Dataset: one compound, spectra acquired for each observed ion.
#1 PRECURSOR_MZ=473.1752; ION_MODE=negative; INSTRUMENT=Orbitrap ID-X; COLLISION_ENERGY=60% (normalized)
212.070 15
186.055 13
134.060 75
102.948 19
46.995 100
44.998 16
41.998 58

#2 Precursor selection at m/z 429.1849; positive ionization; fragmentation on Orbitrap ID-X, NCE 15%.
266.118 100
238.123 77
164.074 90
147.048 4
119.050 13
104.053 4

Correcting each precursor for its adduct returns 428.1770 from 473.1752 as [M+HCOO]-; 428.1776 from 429.1849 as [M+H]+.
FORMULA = C23H28N2O4S
FRAGMENTS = from the [M+HCOO]- precursor, 46.995 CH3S-; 44.998 CHO2-; 41.998 CNO-
SMILES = c1ccc(CC(NC(=O)c2ccc(C)cc2)C(=O)NC(CCSC)C(=O)OC)cc1
